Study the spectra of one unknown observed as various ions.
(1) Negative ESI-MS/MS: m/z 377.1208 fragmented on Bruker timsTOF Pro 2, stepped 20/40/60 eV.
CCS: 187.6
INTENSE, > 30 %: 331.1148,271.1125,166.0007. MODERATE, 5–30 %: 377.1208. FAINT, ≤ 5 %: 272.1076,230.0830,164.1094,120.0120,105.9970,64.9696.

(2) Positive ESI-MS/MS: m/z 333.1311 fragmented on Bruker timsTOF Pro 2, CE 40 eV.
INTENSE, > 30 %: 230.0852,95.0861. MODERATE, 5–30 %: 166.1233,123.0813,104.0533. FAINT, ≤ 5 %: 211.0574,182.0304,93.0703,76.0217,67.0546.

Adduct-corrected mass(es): 332.1226 from 377.1208 as [M+HCOO]-; 332.1238 from 333.1311 as [M+H]+.
Empirical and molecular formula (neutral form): C14H24N2O3S2. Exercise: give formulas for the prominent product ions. from the [M+H]+ precursor, 230.0852 C10H16NO3S+, 166.1233 C10H16NO+, 123.0813 C8H11O+, 104.0533 C4H10NS+, 95.0861 C7H11+. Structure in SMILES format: O=C(NCCS(=O)(=O)N1CCSCC1)C1CC2CCC1C2.
